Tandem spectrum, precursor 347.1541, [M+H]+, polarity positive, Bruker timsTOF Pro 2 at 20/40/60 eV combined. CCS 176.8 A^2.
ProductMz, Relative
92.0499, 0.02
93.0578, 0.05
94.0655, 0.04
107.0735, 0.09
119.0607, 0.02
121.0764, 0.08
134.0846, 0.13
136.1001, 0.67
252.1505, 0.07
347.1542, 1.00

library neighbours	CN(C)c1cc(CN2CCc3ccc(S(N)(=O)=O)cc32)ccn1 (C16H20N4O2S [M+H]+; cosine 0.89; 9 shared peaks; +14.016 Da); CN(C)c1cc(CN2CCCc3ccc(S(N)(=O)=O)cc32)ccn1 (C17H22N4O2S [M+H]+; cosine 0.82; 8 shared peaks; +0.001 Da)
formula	C17H22N4O2S
smiles	c1cnc(N(C)C)cc1CN1CCc2ccc(S(=O)(=O)NC)cc21
